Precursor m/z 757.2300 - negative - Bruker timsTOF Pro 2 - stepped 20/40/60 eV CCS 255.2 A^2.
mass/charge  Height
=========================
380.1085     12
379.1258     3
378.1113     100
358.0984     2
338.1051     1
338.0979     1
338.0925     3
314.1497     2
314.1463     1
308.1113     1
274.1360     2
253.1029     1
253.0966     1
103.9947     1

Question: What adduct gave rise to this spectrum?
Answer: [2M-H]-
Question: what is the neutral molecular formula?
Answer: C15H20F3N3O3S
Question: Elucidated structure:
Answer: CN1CCCC(NS(=O)(=O)c2ccc(C(=O)NCC(F)(F)F)cc2)C1
